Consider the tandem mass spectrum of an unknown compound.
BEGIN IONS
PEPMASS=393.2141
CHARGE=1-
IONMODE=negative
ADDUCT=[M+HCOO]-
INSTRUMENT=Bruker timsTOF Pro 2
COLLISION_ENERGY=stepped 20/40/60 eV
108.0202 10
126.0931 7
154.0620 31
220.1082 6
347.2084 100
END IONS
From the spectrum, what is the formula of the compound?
C18H28N4O3
Substructure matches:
ester, amide, piperidine, pyrazole
Structure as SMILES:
CCOC(=O)c1c[nH]n(C2CCN(C(=O)C3(C)CCCC3)CC2)c1=N
Library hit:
ethyl 3-imino-2-[1-(1-methylcyclopentanecarbonyl)piperidin-4-yl]-2,3-dihydro-1H-pyrazole-4-carboxylate
